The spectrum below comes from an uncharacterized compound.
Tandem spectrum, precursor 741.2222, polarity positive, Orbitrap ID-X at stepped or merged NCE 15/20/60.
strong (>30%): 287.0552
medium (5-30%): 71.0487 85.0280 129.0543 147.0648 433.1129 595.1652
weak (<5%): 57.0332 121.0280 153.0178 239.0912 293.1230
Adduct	[M+H]+
Fragments	433.1129 C21H21O10+; 287.0552 C15H11O6+; 85.0280 C4H5O2+
Formula	C33H40O19
Rdbe	14
Groups	phenol; alcohol; glycoside; benzene ring
Name	Grosvenorine
Smiles	CC1OC(Oc2c(-c3ccc(O)cc3)oc3cc(OC4OC(C)C(O)C(O)C4OC4OC(CO)C(O)C(O)C4O)cc(O)c3c2=O)C(O)C(O)C1O
Main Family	Crassulaceae
